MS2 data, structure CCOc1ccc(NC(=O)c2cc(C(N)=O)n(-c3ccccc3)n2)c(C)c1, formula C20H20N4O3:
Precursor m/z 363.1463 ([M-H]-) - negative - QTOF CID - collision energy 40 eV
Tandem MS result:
m/z 116.050=39 | 132.044=39 | 143.062=35 | 148.040=39 | 172.064=47 | 173.036=18 | 186.066=16 | 213.056=81 | 215.071=44 | 290.096=12 | 291.102=32 | 334.108=100
